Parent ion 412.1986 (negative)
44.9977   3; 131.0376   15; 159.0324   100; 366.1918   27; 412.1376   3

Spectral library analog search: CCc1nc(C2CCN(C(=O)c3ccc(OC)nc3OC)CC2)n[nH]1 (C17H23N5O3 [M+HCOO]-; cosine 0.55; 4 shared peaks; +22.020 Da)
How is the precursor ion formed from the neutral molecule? [M+HCOO]-
What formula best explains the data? C20H25N5O2
Give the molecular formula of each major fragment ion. 366.1918 C20H24N5O2-; 131.0376 C8H5NO-
State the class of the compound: Quinolones and derivatives
Functional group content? benzene ring, pyridine
Tentative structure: O=c1ccc2cc(OCCCCc3nnnn3C3CCCCC3)ccc2[nH]1
State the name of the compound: 3,4-Dehydro Cilostazol
MS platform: Orbitrap ID-X, MSn scans merged into one pseudo-MS2
CE: NCE 20/40/45/60 merged
